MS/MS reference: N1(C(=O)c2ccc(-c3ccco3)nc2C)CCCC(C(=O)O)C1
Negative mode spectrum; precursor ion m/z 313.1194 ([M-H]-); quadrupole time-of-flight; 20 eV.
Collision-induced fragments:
158.061 23 C10H8NO-
267.081 11
269.129 100 C16H17N2O2-
313.119 55 C17H17N2O4-
CCS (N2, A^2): 190.1
